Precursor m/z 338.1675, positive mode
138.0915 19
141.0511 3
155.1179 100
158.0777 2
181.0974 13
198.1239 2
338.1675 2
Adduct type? [M+H]+. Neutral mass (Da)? 337.1602. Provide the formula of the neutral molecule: C17H21F2N3O2. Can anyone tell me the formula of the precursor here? C17H22F2N3O2+. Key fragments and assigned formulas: 181.0974 C9H13N2O2+, 155.1179 C8H15N2O+, 141.0511 C8H7F2+, 138.0915 C8H12NO+. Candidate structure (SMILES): CC(NC(=O)NCc1nc(C(C)(C)C)co1)c1cccc(F)c1F. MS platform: Orbitrap ID-X. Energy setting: NCE 20%.
